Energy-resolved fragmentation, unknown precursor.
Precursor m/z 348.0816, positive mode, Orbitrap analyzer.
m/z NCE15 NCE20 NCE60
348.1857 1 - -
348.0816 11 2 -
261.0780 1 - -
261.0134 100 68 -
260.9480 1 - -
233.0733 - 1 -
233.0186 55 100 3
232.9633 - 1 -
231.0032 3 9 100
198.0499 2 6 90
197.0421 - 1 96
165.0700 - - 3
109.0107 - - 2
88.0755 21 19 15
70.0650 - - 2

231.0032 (C13H8ClS+) becomes the base peak at high energy, while 261.0134 (C14H10ClOS+) holds that role at low energy.
Adduct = [M+H]+
Formula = C18H18ClNO2S
Smiles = c1ccccc1Sc1ccc(Cl)cc1CC(=O)N1CCOCC1
